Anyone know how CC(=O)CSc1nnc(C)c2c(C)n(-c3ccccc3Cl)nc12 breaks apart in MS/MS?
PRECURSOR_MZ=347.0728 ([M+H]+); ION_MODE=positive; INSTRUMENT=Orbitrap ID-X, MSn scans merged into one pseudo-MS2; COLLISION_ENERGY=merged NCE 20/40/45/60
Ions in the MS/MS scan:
m/z;rel_int
347.0724;100
272.0825;73
255.0699;42
271.0747;40
259.0745;40
242.0480;38
305.0624;33
240.0464;25
218.0481;23
237.1135;20
193.0760;16
238.0434;14
